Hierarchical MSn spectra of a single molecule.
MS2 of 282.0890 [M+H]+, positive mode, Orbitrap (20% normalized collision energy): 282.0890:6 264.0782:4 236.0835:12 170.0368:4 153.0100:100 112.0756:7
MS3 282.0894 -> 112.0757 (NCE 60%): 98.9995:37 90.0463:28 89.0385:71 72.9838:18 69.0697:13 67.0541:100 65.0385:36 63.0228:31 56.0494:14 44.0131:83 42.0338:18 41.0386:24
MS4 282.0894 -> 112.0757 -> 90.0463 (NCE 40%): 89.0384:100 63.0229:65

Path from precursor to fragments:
C14H17ClNO3+ -(C8H7ClO2)-> C6H10NO+
Q: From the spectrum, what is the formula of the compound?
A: C14H16ClNO3
Q: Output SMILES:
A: Cc1ccc(C(=O)NC2CCC(C(=O)O)C2)cc1Cl
